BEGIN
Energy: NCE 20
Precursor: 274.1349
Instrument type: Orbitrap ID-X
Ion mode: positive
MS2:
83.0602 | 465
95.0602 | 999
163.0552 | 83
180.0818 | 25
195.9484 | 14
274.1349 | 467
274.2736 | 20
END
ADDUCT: [M+H]+
CANDIDATE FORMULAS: C15H16FN3O (-0.4 ppm), C7H18ClF2N7 (-1.5 ppm), C7H20FN5O3S (+2.0 ppm), C17H20ClN (-2.9 ppm), C10H16F5N3 (+4.3 ppm); 7 CHNOPSFCl formulas within 5 ppm
FORMULA: C15H16FN3O
FRAGMENTS: 163.0552 C10H8FO+; 95.0602 C5H7N2+; 83.0602 C4H7N2+
SMILES: Cc1[nH]ncc1CNC(=O)C1CC1c1ccc(F)cc1
